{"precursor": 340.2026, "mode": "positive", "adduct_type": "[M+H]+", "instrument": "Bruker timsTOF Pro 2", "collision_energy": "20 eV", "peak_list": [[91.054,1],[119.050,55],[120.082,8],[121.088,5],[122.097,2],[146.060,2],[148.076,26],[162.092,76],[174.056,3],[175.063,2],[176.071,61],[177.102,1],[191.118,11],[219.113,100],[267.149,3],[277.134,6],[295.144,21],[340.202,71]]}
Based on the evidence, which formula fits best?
C20H25N3O2
Write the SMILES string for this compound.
CCc1ccccc1NC(=O)CNC(=O)c1ccc(CN(C)C)cc1
